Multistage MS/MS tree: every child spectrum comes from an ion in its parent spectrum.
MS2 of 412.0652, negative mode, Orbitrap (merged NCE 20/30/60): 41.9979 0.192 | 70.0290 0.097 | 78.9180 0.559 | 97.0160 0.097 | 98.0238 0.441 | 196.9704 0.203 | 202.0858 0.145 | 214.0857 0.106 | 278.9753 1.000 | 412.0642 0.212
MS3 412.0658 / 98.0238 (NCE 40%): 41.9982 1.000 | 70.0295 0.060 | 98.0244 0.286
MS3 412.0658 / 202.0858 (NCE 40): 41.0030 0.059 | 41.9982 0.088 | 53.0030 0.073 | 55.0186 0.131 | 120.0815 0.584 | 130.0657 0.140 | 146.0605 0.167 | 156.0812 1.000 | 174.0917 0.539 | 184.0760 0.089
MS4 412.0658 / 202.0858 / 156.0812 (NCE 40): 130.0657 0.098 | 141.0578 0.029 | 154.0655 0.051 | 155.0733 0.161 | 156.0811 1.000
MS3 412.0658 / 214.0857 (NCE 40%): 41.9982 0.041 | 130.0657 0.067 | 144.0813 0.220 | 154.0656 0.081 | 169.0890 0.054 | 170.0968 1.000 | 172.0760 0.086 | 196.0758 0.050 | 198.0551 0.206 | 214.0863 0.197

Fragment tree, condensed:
C20H19BrN3O2-, minus C16H15BrN2 gives C4H4NO2-
C20H19BrN3O2-, minus C8H7BrN2 gives C12H12NO2-, minus CH2O2 gives C11H10N-
C20H19BrN3O2-, minus C7H7BrN2 gives C13H12NO2-
1. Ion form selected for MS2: [M-H]-
2. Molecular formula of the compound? C20H20BrN3O2
3. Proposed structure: Cc1ccc(N2CC(C(=O)NN=Cc3ccc(Br)cc3)CC2=O)c(C)c1
